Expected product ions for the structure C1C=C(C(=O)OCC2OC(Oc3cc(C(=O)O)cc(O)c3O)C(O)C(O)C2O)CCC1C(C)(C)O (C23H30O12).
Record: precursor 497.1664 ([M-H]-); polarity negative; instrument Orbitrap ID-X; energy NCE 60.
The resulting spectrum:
ion at 97.0296, 2.3 [C5H5O2-]
ion at 123.0092, 2.3 [C6H3O3-]
ion at 124.0165, 8.2 [C6H4O3-]
ion at 125.0243, 100.0 [C6H5O3-]
ion at 168.0064, 12.8 [C7H4O5-]
ion at 169.0142, 78.9 [C7H5O5-]
